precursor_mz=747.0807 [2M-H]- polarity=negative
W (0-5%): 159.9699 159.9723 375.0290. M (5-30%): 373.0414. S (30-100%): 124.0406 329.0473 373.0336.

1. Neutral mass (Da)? 374.0436
2. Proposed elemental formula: C15H16Cl2N2O5
3. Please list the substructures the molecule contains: carboxylic acid; amide; lactam; methoxy; benzene ring; aryl chloride
4. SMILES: COC(C)(C(=O)O)C(=O)NC1CCN(c2ccc(Cl)c(Cl)c2)C1=O
5. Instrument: Bruker timsTOF Pro 2
6. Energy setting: stepped 20/40/60 eV
7. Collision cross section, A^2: 254.1
